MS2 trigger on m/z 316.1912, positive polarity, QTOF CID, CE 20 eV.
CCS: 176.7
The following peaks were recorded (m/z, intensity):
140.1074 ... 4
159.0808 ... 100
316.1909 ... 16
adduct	[M+H]+
neutral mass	315.1834
formula	C19H25NO3
groups	amide; alcohol; benzene ring
smiles	c1cc(C)c2c(c1C(=O)NC1CC(O)C13CCOCC3)CCC2
name	N-[(1R,3R)-3-hydroxy-7-oxaspiro[3.5]nonan-1-yl]-7-methyl-2,3-dihydro-1H-indene-4-carboxamide
